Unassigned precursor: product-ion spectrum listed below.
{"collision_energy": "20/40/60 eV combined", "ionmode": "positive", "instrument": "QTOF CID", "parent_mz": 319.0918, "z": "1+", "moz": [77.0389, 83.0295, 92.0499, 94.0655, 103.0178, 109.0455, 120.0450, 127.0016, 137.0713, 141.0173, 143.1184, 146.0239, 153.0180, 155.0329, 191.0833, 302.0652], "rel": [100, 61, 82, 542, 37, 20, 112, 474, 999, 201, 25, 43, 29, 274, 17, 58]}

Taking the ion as [M+H]+, the neutral mass is 319.0918 - 1.0073 = 318.0845 Da.
Elemental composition C16H15FN2O2S (+2.2 ppm, RDBE 10), picked from 73 formulas within 10 ppm.
Given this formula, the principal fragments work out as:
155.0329 C8H8FS+, loss of C8H8N2O2
141.0173 C7H6FS+, loss of C9H10N2O2
137.0713 C7H9N2O+, loss of C9H7FOS
127.0016 C6H4FS+, loss of C10H12N2O2
94.0655 C6H8N+, loss of C10H8FNO2S
For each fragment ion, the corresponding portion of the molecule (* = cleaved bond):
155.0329 *CCSc1ccc(F)cc1
141.0173 *CSc1ccc(F)cc1
137.0713 *Nc1cccc(C(N)=O)c1
127.0016 *Sc1ccc(F)cc1
On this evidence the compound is 3-{3-[(4-fluorophenyl)sulfanyl]propanamido}benzamide (C16H15FN2O2S), SMILES NC(=O)c1cccc(NC(=O)CCSc2ccc(F)cc2)c1.
